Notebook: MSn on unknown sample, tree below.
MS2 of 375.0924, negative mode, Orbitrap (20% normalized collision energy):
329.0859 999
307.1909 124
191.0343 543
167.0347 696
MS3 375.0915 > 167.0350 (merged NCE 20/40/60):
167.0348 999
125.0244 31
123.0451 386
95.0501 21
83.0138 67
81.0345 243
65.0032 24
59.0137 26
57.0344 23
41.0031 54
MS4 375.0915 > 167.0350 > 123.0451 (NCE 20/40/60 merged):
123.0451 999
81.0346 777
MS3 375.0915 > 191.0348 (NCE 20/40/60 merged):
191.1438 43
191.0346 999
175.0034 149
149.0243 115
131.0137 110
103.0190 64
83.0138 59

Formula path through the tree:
C15H19O11- -(C7H12O7)-> C8H7O4- -(CO2)-> C7H7O2-
C15H19O11- -(C5H12O7)-> C10H7O4-
Adduct: [M+HCOO]-
Formula: C14H18O9
Class: Carbohydrates and carbohydrate conjugates
Np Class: Polyketides / Phloroglucinols
Name: Phloracetophenone 4'-O-glucoside
Smiles: CC(=O)c1c(O)cc(OC2OC(CO)C(O)C(O)C2O)cc1O
Reported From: Rhododendron ferrugineum, Bursera simaruba
